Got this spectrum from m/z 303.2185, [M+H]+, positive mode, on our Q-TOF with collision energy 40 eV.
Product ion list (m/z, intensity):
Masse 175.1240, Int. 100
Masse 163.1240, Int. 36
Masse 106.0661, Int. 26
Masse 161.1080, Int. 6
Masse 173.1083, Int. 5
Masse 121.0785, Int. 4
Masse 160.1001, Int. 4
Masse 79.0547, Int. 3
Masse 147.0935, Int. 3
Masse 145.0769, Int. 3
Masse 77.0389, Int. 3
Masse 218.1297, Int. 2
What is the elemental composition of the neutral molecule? C17H26N4O. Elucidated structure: Cc1ccc(CNC(=O)NC2(C)CCC2)c(N2CCCC2)n1.
